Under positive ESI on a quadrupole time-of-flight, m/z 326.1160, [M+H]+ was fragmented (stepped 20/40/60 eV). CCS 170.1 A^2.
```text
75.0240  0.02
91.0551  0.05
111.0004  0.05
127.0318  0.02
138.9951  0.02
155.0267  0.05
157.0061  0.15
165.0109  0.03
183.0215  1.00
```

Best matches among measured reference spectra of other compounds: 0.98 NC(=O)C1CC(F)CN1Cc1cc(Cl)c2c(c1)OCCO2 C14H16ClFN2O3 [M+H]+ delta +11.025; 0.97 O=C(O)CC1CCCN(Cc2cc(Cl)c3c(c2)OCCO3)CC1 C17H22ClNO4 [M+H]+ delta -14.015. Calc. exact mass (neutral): 325.1081. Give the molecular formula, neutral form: C16H20ClNO4. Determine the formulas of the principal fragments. 183.0215 C9H8ClO2+, 157.0061 C7H6ClO2+, 155.0267 C8H8ClO+. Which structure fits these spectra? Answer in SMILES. CC(C(=O)O)N(Cc1cc2c(cc1Cl)OCCO2)C1CCC1.
